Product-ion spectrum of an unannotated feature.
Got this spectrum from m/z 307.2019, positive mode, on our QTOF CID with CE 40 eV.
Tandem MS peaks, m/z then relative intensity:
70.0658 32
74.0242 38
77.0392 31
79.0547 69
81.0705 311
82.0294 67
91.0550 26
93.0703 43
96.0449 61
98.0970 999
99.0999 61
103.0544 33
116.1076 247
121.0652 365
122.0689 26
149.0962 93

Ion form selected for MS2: [M+H]+
Proposed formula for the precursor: C17H27N2O3+
Base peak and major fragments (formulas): 149.0962 C10H13O+, 121.0652 C8H9O+, 116.1076 C6H14NO+, 98.0970 C6H12N+, 81.0705 C6H9+
Formula: C17H26N2O3
Detected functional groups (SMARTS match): alcohol, urea, benzene ring, piperidine
Propose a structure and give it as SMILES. c1cc(CCNC(=O)N2CC(O)CCC2C)ccc1OCC
